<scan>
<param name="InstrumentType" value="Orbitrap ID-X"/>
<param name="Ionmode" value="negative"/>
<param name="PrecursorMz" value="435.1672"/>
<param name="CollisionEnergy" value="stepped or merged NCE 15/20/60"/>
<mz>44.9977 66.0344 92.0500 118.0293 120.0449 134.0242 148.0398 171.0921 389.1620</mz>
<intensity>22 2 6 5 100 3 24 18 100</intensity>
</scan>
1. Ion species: [M+HCOO]-
2. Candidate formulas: C22H22N4O3 (-0.5 ppm), C22H30O2S2 (+0.7 ppm), C13H24FN8O3P (-0.8 ppm), C11H27FN6O6S (-1.8 ppm), C19H23FN4O4 (-3.4 ppm); 53 CHNOPSFCl formulas within 5 ppm
3. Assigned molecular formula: C22H22N4O3
4. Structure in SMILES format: Cc1nn(CCNC(=O)Cn2c(=O)oc3ccccc32)c(C)c1-c1ccccc1
